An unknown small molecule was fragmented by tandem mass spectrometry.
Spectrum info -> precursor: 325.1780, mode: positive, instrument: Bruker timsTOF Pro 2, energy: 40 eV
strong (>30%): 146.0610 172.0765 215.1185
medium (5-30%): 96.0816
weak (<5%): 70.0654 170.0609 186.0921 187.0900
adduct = [M+H]+
precursor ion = C17H21N6O+
fragments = 215.1185 C13H15N2O+; 172.0765 C11H10NO+; 146.0610 C9H8NO+
formula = C17H20N6O
smiles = C1CC1n1nnnc1CN1CCCC(c2nc3ccccc3o2)C1
name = 2-{1-[(1-cyclopropyl-1H-1,2,3,4-tetrazol-5-yl)methyl]piperidin-3-yl}-1,3-benzoxazole
